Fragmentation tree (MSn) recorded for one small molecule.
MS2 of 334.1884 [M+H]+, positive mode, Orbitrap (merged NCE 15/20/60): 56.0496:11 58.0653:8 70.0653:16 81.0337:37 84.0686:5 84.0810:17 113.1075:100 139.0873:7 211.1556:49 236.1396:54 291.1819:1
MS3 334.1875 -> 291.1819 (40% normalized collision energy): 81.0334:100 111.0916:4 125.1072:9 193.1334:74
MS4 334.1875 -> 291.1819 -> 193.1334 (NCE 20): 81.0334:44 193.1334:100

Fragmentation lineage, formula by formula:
C16H24N5O3+ -(CHNO)-> C15H23N4O2+
1. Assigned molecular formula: C16H23N5O3
2. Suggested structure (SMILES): CCc1noc(C(C)N2CCN(C(=O)NCc3ccco3)CC2)n1
